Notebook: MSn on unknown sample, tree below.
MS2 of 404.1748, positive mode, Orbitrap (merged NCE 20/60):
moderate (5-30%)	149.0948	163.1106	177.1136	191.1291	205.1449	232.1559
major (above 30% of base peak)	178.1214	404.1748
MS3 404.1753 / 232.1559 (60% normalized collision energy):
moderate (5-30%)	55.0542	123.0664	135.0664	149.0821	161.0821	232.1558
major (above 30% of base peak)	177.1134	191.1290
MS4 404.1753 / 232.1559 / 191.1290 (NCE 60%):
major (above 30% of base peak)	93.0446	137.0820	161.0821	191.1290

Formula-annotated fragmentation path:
C19H26N5O3S+, minus C7H8O3S gives C12H18N5+, minus C2H3N gives C10H15N4+
Adduct: [M+H]+
Formula: C19H25N5O3S
Smiles: C1CN(S(=O)(=O)c2cccc(OC)c2)CCN1C1=CC2=NC(CC)CN2C=N1
Name: 1-{2-ETHYL-2H,3H-IMIDAZO[1,2-C]PYRIMIDIN-7-YL}-4-(3-METHOXYBENZENESULFONYL)PIPERAZINE
